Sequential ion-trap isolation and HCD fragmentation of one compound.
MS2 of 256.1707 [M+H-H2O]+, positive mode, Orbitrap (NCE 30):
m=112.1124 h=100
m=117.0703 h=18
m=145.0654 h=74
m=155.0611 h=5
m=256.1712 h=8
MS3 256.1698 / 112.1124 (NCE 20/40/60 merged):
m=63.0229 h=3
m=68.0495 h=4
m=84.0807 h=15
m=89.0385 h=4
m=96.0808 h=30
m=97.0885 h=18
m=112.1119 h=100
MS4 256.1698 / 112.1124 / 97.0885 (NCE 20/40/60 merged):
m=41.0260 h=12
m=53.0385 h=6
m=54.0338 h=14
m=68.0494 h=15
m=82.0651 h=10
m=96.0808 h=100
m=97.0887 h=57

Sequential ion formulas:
C17H22NO+, minus C10H8O gives C7H14N+, minus CH3 gives C6H11N+
Q: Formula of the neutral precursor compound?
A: C17H23NO2
Q: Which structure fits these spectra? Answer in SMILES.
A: CC(C)(O)C1CCCN1C(=O)C1CC1c1ccccc1
